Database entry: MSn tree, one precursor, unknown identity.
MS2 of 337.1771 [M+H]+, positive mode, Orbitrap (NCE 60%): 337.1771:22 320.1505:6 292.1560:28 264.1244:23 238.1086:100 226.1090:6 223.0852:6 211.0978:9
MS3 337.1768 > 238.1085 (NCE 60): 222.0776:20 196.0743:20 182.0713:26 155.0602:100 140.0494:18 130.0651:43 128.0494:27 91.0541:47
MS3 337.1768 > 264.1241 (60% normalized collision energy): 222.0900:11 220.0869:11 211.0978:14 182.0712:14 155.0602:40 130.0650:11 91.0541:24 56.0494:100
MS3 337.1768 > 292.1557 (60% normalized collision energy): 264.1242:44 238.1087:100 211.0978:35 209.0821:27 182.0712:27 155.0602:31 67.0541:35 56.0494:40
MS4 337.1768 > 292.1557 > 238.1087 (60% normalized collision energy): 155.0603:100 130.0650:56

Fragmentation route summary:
C18H21N6O+ -(C5H9NO)-> C13H12N5+
C18H21N6O+ -(C3H7NO)-> C15H14N5+
C18H21N6O+ -(CH3NO)-> C17H18N5+ -(C4H6)-> C13H12N5+
FORMULA: C18H20N6O
SMILES: Cc1ccccc1-n1ncc2c(N3CCC(C(N)=O)CC3)ncnc21
